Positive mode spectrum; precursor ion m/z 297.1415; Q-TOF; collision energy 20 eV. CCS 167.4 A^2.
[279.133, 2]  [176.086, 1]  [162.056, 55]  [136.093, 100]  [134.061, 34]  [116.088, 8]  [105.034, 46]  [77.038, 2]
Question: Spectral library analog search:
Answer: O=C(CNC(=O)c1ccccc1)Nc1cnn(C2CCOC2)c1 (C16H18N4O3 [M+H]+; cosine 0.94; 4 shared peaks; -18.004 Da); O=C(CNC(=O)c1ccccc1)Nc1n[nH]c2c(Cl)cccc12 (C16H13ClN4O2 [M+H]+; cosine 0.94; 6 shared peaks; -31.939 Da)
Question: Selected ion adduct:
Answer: [M+H]+
Question: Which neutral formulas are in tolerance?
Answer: C12H19F3N2O3 (-1.9 ppm), C15H18F2N2O2 (+2.0 ppm), C13H23F2O3P (-3.6 ppm), C18H17FN2O (+5.8 ppm), C21H16N2 (+9.7 ppm); 25 CHNOPSFCl formulas within 10 ppm
Question: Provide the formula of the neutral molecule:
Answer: C15H18F2N2O2
Question: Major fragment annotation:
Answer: 162.056 C9H8NO2+, 136.093 C6H12F2N+, 105.034 C7H5O+
Question: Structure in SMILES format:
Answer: CC1CN(C(=O)CNC(=O)c2ccccc2)CCC1(F)F
